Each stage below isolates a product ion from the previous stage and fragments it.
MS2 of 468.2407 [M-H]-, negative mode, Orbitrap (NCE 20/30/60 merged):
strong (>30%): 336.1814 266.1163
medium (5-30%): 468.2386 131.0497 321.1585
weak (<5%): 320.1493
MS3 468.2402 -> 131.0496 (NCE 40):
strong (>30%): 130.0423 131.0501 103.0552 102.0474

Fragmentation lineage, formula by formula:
C28H30N5O2- -(C19H23N5O)-> C9H7O-
formula: C28H31N5O2
smiles: CC1(C)C(=O)N(C2CCc3c(O)cccc32)c2nc(Nc3cccc(CN4CCCC4)c3)ncc21
